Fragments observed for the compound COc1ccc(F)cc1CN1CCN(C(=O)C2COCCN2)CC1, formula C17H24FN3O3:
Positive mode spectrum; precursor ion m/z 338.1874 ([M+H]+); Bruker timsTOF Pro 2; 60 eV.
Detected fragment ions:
109.045, 100% "C7H6F+"; 86.061, 28% "C4H8NO+"; 83.030, 18% "C5H4F+"; 139.056, 14% "C8H8FO+"; 111.061, 6% "C7H8F+"; 89.040, 2%
